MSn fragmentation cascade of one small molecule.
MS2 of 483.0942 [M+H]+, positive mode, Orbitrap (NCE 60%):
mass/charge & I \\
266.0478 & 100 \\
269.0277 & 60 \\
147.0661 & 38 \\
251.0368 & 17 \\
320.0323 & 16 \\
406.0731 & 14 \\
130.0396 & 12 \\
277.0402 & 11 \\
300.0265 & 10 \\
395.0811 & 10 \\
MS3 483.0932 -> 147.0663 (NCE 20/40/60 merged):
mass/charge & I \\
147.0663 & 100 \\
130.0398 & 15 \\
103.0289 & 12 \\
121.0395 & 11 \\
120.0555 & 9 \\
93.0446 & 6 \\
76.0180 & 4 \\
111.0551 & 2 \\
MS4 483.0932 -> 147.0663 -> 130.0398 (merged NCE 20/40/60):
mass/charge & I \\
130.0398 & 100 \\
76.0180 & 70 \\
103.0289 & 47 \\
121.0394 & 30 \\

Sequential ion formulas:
C23H15ClF3N6O+ -(C16H8ClF3N2O)-> C7H7N4+ -(H3N)-> C7H4N3+
{"formula": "C23H14ClF3N6O", "name": "Seletalisib", "smiles": "[O-][n+]1cccc(-c2nc3c(Cl)cccc3cc2C(Nc2ncnc3cccnc23)C(F)(F)F)c1"}
